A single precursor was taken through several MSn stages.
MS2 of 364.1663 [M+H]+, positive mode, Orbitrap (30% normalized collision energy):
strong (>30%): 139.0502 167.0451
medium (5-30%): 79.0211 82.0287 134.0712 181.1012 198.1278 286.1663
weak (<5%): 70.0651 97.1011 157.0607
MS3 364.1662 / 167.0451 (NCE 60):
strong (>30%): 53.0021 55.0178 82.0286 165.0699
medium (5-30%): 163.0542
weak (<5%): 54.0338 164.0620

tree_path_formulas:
C21H22N3O3+, minus C14H15N gives C7H7N2O3+
FORMULA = C21H21N3O3
SMILES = Cn1c(=O)ccn(CC(=O)N2CCCC2c2cccc3ccccc23)c1=O
